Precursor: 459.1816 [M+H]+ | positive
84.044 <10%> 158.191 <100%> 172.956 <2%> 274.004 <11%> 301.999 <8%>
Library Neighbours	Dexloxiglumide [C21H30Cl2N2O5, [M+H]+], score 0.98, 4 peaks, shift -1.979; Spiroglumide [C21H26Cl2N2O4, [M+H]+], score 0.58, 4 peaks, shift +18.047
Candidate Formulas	C22H32Cl2N2O4 (+0.9 ppm), C24H30F4S2 (+4.0 ppm), C16H32ClF4N2O4P (+4.1 ppm), C20H30N2O8S (+4.4 ppm); 124 CHNOPSFCl formulas within 5 ppm
Formula	C22H32Cl2N2O4
Precursor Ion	C22H33Cl2N2O4+
Class	Amino acids, peptides, and analogues
Smiles	CCCCCN(CCCCC)C(=O)C(CCC(=O)O)NC(=O)c1ccc(Cl)c(Cl)c1
Name	Lorglumide
Instrument	Orbitrap ID-X
Collision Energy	NCE 20%
